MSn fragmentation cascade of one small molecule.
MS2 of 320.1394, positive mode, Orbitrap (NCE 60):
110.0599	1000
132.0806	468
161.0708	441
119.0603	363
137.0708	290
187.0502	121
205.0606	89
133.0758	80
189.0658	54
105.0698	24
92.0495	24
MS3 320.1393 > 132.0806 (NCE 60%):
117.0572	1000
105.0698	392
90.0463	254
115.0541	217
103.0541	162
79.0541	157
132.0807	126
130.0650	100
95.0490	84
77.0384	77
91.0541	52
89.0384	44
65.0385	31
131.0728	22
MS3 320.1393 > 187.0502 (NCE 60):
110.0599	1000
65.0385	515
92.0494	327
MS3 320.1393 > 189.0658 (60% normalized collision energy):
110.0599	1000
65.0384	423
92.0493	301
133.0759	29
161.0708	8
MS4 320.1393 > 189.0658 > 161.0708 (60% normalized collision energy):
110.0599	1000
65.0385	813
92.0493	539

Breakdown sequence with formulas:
C19H18N3O2+ -(C10H8N2O2)-> C9H10N+
C19H18N3O2+ -(C9H11N)-> C10H7N2O2+
C19H18N3O2+ -(C9H9N)-> C10H9N2O2+ -(CO)-> C9H9N2O+
adduct: [M+H]+
formula: C19H17N3O2
smiles: Cc1ccc2ncc(C(=O)N3CCc4ccccc4C3)c(=O)n2c1
